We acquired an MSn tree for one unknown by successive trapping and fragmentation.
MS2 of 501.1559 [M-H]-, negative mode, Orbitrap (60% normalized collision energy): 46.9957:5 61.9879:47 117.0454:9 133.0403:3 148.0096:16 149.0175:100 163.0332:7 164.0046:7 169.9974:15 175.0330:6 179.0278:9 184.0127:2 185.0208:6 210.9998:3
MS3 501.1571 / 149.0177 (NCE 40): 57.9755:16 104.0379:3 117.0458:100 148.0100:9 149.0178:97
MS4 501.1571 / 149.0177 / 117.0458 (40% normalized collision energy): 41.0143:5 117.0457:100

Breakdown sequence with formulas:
C23H29N6OS3-, minus C16H24N4OS2 gives C7H5N2S-, minus S gives C7H5N2-
Anyone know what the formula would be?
C23H30N6OS3
Structure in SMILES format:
CSc1cc(C)nc(SC)c1NC(=O)CN1CCN(CCSc2nc3ccccc3[nH]2)CC1
